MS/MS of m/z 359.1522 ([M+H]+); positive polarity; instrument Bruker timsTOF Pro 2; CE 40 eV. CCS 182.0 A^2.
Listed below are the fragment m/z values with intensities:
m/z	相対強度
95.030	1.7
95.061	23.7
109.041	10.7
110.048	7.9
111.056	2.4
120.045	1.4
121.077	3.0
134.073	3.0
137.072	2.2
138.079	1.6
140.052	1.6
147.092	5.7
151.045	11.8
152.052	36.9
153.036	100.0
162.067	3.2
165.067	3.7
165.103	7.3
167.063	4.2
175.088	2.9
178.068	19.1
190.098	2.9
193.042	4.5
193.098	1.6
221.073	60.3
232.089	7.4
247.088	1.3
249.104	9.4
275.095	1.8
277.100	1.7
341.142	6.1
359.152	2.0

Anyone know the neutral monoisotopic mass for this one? 358.1441. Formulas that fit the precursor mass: C13H22F4N4OS (-0.3 ppm), C18H19FN4O3 (+2.2 ppm), C18H27FO2S2 (+3.6 ppm), C12H28Cl2N6S (-6.7 ppm), C12H24ClFN4O5 (+8.4 ppm); 76 CHNOPSFCl formulas within 10 ppm. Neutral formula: C18H19FN4O3. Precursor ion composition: C18H20FN4O3+. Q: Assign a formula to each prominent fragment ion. 341.142 C18H18FN4O2+, 249.104 C13H14FN2O2+, 221.073 C11H10FN2O2+, 193.042 C9H6FN2O2+, 167.063 C8H8FN2O+. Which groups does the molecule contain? methoxy, benzene ring, pyrazole, aryl fluoride. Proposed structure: COc1ccc(-c2nnc(C3CCCOC3c3cnn(C)c3)o2)c(F)c1.
